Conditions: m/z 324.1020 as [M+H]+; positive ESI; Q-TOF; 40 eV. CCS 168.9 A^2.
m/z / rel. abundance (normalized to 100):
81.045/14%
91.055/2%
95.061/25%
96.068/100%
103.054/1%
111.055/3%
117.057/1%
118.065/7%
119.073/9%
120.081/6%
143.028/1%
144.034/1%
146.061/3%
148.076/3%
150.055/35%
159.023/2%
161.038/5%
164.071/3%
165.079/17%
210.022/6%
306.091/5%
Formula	C14H17N3O4S
Smiles	CCc1ccc(C(=O)O)cc1NS(=O)(=O)c1cnc(C)n1C
